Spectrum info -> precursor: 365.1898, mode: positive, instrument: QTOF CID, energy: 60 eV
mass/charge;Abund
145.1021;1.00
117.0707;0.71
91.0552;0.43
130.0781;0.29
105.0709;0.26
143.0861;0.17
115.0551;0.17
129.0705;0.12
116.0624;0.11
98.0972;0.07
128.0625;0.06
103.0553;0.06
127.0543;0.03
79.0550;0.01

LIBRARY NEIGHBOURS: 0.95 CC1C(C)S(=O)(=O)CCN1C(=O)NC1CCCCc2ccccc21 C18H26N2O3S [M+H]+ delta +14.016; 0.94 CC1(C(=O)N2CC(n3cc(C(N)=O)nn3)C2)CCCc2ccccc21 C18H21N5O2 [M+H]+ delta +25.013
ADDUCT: [M+H]+
FORMULA: C19H28N2O3S
FRAGMENTS: 145.1021 C11H13+; 143.0861 C11H11+; 130.0781 C10H10+; 129.0705 C10H9+; 117.0707 C9H9+; 115.0551 C9H7+; 105.0709 C8H9+; 91.0552 C7H7+
DIAGNOSTIC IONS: 91.0552 = benzyl/tropylium
SMILES: CC1(C(=O)N2CCC(CNS(C)(=O)=O)CC2)CCc2ccccc2C1
